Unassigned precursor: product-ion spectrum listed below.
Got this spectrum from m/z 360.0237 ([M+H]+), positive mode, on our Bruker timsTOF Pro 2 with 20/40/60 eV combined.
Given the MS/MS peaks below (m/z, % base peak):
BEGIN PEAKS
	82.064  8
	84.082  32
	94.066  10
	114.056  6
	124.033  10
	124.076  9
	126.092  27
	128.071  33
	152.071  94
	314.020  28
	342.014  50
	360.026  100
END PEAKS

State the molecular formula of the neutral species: C14H15BrFNO4. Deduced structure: O=C(O)C1CCCN(C(=O)COc2ccc(Br)cc2F)C1.
